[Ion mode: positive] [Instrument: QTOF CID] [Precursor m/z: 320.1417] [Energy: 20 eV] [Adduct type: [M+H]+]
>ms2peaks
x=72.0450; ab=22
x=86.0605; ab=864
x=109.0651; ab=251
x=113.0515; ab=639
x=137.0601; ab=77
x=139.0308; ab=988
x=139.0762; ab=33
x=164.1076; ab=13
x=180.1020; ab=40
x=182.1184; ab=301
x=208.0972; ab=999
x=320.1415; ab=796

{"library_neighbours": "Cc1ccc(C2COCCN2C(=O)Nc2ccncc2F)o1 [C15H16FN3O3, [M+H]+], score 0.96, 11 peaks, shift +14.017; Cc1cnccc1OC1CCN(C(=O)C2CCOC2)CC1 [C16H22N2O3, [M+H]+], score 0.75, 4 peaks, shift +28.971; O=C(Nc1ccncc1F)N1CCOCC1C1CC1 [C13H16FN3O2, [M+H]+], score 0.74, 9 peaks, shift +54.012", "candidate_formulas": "C11H21F4N3OS (+0.9 ppm), C16H21N3O2S (-3.2 ppm), C16H18FN3O3 (+3.8 ppm), C16H18F5N (-4.8 ppm); 43 CHNOPSFCl formulas within 10 ppm", "formula": "C16H18FN3O3", "fragments": "208.0972 C11H14NO3+; 139.0308 C6H4FN2O+; 113.0515 C5H6FN2+; 109.0651 C7H9O+; 86.0605 C4H8NO+", "smiles": "c1(C2COCCN2C(=O)Nc2ccncc2F)ccc(CC)o1"}
